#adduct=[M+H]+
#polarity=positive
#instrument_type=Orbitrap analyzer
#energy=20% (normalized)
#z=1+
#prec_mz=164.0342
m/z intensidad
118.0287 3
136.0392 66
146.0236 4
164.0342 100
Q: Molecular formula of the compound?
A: C8H5NO3
Q: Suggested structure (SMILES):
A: O=C(O)c1nccc2occc12
